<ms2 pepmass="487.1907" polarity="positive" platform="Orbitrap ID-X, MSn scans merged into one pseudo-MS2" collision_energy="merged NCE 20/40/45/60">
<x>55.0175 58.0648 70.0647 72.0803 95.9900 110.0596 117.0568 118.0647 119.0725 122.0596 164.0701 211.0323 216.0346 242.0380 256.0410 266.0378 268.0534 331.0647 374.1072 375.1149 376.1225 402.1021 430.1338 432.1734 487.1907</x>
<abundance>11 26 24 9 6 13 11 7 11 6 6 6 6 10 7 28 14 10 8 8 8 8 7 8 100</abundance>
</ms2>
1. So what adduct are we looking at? [M+H]+
2. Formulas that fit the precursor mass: C18H27F5N6O2S (-0.4 ppm), C26H26N6O2S (-0.8 ppm), C15H31FN8O5S2 (-1.8 ppm); 159 CHNOPSFCl formulas within 5 ppm
3. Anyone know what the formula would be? C26H26N6O2S
4. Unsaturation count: 17
5. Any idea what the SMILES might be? C=CC(=O)Nc1cccc(Oc2nc(Nc3ccc(N4CCN(C)CC4)cc3)nc3ccsc23)c1
6. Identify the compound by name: Olmutinib
